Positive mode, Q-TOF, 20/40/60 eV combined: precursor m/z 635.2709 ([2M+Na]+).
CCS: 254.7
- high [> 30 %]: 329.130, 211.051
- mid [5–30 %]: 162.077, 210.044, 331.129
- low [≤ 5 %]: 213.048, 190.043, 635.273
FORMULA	C16H22N2O2S
FRAGMENTS	211.051 C7H12N2NaO2S+
RDBE	7
SMILES	CCC(c1ccccc1)S(=O)Cc1nnc(C(C)(C)C)o1
